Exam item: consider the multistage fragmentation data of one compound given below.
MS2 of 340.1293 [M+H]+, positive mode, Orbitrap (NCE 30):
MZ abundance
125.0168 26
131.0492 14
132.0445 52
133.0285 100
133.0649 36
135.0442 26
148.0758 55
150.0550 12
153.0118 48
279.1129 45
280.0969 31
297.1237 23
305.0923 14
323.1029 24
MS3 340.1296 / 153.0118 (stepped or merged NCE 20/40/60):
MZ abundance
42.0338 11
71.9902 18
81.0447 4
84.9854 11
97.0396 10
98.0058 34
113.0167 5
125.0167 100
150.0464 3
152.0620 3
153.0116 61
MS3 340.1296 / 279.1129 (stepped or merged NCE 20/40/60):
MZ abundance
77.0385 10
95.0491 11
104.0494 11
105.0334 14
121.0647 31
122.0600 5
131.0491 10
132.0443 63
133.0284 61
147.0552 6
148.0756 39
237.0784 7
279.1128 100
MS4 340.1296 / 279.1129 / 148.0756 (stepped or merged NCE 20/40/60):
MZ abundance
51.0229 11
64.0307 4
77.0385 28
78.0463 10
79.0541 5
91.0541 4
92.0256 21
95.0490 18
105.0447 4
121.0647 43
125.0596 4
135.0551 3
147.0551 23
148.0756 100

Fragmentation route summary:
C18H18N3O4+, minus CH3NO2 gives C17H15N2O2+, minus C8H5NO gives C9H10NO+
Q: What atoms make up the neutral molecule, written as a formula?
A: C18H17N3O4
Q: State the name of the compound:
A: )(E)-)1-(4-methoxyphenyl)-2-(3-oxo-1H-2-benzofuran-1-yl)ethylidene(amino(urea
Q: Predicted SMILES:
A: COc1ccc(C(CC2OC(=O)c3ccccc32)=NNC(N)=O)cc1
